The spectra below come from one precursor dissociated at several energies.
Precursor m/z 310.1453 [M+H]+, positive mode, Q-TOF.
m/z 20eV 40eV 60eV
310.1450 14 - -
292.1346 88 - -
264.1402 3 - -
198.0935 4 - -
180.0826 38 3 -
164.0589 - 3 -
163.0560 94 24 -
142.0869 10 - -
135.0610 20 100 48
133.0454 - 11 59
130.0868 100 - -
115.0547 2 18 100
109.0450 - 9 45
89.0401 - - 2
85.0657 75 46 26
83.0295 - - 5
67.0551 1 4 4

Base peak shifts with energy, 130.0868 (C6H12NO2+) first, then 115.0547 (C9H7+) at the top of the ramp.
1. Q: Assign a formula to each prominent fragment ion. 292.1346 C16H19FNO3+; 180.0826 C10H11FNO+; 163.0560 C10H8FO+; 135.0610 C9H8F+; 133.0454 C9H6F+; 130.0868 C6H12NO2+; 115.0547 C9H7+; 109.0450 C7H6F+
2. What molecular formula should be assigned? C16H20FNO4
3. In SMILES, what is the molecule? O=C(O)C(CNC(=O)C1CCCCO1)Cc1cccc(F)c1
